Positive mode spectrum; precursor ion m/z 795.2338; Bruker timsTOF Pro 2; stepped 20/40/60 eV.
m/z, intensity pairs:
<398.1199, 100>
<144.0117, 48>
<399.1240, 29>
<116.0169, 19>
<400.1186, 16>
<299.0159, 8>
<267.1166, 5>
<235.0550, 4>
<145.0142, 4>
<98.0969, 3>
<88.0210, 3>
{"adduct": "[2M+H]+", "neutral_mass": "397.1130", "formula": "C17H23N3O4S2", "smiles": "O=C(CN1CSCC1=O)Nc1ccc(S(=O)(=O)N2CCCCCC2)cc1"}
